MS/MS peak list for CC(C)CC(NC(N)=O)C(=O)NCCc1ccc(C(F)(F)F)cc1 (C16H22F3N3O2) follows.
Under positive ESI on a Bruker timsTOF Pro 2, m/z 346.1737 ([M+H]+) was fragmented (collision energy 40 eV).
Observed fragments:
mz, rel. int. (%), assignment
86.0968, 100, C5H12N+
129.1028, 15, C6H13N2O+
133.0452, 6, C9H6F+
150.0714, 3, C9H9FN+
153.0517, 23, 
165.9985, 4, 
173.0575, 30, C9H8F3+
176.0504, 5, C10H7FNO+
190.0846, 5, C9H11F3N+
